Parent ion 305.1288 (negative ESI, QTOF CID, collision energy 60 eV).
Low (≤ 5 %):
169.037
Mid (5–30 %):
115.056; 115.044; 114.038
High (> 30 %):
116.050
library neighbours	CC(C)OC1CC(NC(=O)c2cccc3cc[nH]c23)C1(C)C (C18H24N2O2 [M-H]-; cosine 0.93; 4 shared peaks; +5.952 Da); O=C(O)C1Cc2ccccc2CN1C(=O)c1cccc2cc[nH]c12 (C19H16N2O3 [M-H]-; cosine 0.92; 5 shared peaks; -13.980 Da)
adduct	[M-H]-
candidate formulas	C19H18N2O2 (-2.5 ppm), C12H23F4O2P (-3.6 ppm), C14H21F3N2S (-5.5 ppm); 33 CHNOPSFCl formulas within 10 ppm
formula	C19H18N2O2
smiles	c12cccc(C(=O)N3CCc4ccccc4C3CO)c1[nH]cc2
